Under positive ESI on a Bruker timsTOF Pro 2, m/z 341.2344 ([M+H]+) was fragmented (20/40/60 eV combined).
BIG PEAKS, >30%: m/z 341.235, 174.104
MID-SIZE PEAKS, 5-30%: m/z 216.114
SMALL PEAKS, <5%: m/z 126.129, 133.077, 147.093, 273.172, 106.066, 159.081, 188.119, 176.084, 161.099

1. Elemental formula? C20H28N4O
2. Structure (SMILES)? Cc1cc2nc(C)c(CCC(=O)N(C3CCCC3)C3CC3)c(C)n2n1
3. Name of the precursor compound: N-cyclopentyl-N-cyclopropyl-3-{2,5,7-trimethylpyrazolo[1,5-a]pyrimidin-6-yl}propanamide
